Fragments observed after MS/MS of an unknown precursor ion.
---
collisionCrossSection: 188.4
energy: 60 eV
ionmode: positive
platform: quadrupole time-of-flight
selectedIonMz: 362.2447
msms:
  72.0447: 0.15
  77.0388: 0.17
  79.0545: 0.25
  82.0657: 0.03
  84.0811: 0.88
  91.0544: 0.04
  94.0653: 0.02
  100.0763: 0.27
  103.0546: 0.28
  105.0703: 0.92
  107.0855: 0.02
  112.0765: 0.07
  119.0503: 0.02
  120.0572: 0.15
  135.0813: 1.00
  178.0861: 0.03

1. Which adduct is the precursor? [M+H]+
2. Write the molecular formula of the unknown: C20H31N3O3
3. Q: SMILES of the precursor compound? CCN(CC)C(=O)N1CCCC(C(=O)NCCc2ccccc2OC)C1
4. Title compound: N1,N1-diethyl-N3-[2-(2-methoxyphenyl)ethyl]piperidine-1,3-dicarboxamide
